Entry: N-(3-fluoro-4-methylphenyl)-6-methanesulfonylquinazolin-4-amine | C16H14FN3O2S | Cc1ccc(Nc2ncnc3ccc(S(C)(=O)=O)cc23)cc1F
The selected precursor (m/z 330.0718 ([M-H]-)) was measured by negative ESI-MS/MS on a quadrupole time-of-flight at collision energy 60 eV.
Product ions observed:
250.078 100
230.072 57
229.065 28
249.071 21
223.067 11
142.041 3
216.057 3
115.030 2
Collision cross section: 177.9
